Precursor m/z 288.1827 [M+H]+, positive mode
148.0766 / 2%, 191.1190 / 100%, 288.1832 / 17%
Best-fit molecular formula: C15H21N5O. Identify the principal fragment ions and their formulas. 191.1190 C11H15N2O+. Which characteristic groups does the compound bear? phenol, tertiary amine, aniline nitrogen, benzene ring, piperazine. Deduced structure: Cc1nnc(CN2CCN(c3ccc(O)cc3)CC2)n1C. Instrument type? Bruker timsTOF Pro 2. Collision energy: 20 eV. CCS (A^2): 167.5.
